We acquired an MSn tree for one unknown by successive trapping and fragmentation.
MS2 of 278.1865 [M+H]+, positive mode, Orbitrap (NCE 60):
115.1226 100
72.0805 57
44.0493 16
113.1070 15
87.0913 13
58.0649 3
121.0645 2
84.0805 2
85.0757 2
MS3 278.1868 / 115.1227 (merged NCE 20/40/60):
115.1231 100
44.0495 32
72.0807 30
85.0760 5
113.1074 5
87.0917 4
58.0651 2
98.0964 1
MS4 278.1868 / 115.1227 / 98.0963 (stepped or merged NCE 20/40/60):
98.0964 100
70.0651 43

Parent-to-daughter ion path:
C15H24N3O2+, minus C9H9NO2 gives C6H15N2+, minus H3N gives C6H12N+
Question: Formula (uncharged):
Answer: C15H23N3O2
Question: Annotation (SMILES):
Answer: CCN1CCN(C(=O)NCCc2ccc(O)cc2)CC1
